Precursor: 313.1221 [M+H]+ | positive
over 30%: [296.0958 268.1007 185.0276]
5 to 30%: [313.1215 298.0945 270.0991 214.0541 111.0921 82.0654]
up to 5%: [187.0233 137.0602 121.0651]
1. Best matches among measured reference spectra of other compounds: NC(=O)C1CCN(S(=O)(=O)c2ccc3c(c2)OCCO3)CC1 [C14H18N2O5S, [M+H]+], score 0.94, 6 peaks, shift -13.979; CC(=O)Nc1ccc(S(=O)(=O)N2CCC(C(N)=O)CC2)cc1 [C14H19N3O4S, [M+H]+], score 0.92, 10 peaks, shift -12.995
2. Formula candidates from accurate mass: C14H20N2O4S (+1.4 ppm), C11H18F6O3 (-3.8 ppm), C11H22Cl2N4O2 (+9.1 ppm); 50 CHNOPSFCl formulas within 10 ppm
3. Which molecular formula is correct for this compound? C14H20N2O4S
4. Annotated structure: CCOc1ccc(S(=O)(=O)N2CCC(C(N)=O)CC2)cc1
5. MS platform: Bruker timsTOF Pro 2
6. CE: 20 eV
7. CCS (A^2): 169.4
